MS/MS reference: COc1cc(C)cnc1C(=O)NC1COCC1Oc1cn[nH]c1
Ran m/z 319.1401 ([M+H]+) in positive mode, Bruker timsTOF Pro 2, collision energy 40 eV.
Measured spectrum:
m/z	intensidad [%]	asignación
92.050	100	C6H6N+
122.061	21	C7H8NO+
150.056	13	C8H8NO2+
